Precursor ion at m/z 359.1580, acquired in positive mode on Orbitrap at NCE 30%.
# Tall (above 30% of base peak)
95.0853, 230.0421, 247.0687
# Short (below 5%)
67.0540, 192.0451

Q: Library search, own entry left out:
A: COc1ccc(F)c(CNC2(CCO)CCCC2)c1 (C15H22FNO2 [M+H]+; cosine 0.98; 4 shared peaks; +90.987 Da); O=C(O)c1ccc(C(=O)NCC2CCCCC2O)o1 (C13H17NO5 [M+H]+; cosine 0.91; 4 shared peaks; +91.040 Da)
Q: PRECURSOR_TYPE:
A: [M+H]+
Q: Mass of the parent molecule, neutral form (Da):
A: 358.1504
Q: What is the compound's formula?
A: C17H21F3N2O3
Q: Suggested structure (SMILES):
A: CC(=O)Nc1cc(C(=O)NC2CCC(CO)CC2)cc(C(F)(F)F)c1
